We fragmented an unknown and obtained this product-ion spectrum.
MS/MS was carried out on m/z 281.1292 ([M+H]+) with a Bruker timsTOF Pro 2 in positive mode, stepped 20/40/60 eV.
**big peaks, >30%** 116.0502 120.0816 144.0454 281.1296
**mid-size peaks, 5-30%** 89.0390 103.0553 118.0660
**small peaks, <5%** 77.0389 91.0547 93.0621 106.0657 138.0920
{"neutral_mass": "280.1212", "precursor_ion": "C17H17N2O2+", "fragments": "144.0454 C9H6NO+, 120.0816 C8H10N+, 116.0502 C8H6N+", "diagnostic_ions": "91.0547 = benzyl/tropylium; 77.0389 = phenyl", "formula": "C17H16N2O2", "rdbe": "11", "groups": "amide; alcohol; benzene ring; indole", "smiles": "c1ccc2[nH]cc(C(=O)Nc3ccc(CCO)cc3)c2c1"}
